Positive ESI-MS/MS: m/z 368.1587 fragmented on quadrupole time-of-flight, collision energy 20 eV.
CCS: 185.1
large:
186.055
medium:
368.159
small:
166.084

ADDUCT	[M+H]+
NEUTRAL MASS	367.1508
FORMULA	C18H20F3N3O2
FRAGMENTS	186.055 C11H8NO2+
RDBE	9
SMILES	Cn1cc(C(=O)NC2CCCN(CC(F)(F)F)C2)c2ccccc2c1=O
